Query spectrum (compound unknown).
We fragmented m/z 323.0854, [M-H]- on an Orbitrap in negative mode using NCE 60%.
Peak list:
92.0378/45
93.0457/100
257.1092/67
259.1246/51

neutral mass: 324.0932
precursor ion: C18H15N2O2S-
fragments: 93.0457 C5H5N2-, 92.0378 C5H4N2-
formula: C18H16N2O2S
rdbe: 12
groups: aniline nitrogen; sulfonamide; benzene ring; pyridine
smiles: c1cc(-c2ccc(S(=O)(=O)Nc3cccnc3)cc2)ccc1C
